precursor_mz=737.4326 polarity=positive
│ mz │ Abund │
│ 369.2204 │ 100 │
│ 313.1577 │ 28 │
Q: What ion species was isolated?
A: [2M+H]+
Q: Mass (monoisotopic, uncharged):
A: 368.2125
Q: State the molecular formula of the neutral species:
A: C20H25FN6
Q: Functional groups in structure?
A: tertiary amine, benzene ring, pyrazole, aryl fluoride
Q: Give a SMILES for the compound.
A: CC(C)(C)n1cc(CN2CCn3c(Cc4ccccc4F)nnc3C2)cn1
Q: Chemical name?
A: 1-tert-butyl-4-({3-[(2-fluorophenyl)methyl]-5H,6H,7H,8H-[1,2,4]triazolo[4,3-a]pyrazin-7-yl}methyl)-1H-pyrazole
Q: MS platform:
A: Bruker timsTOF Pro 2
Q: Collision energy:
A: 20/40/60 eV combined
Q: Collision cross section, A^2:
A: 282.6
